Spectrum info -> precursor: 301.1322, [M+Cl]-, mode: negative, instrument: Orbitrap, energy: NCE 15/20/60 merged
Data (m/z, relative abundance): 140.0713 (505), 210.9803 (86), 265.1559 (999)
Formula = C14H22N2O3
Fragments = 265.1559 C14H21N2O3-, 140.0713 C7H10NO2-
Smiles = O=C(O)C1C2CCC(C2)N1C(=O)NC1CCCCC1
